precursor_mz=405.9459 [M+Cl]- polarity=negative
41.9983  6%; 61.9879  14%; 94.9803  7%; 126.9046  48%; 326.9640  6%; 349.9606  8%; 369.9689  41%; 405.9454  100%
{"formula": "C9H11FIN3O4", "class": "Pyrimidine 2-deoxyribonucleosides", "smiles": "Nc1nc(=O)n(C2OC(CO)C(O)C2F)cc1I", "name": "Fiacitabine", "instrument": "Orbitrap ID-X, MSn scans merged into one pseudo-MS2", "collision_energy": "stepped or merged NCE 15/20/40/60"}
